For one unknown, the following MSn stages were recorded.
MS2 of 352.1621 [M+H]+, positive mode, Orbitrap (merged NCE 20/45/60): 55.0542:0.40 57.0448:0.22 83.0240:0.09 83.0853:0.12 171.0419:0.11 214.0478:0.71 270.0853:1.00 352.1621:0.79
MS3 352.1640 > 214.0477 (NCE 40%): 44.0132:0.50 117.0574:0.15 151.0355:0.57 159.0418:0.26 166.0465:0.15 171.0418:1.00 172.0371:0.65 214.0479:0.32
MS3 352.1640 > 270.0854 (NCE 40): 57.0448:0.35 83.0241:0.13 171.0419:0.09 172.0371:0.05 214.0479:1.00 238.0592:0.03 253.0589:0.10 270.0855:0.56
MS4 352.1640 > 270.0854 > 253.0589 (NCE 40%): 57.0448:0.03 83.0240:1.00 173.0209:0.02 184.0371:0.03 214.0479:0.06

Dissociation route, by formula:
C18H21F3N3O+ -(C6H10)-> C12H11F3N3O+ -(H3N)-> C12H8F3N2O+
FORMULA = C18H20F3N3O
SMILES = COc1cc(-c2ccc(C(F)(F)F)cc2)nc(NC2CCCCC2)n1
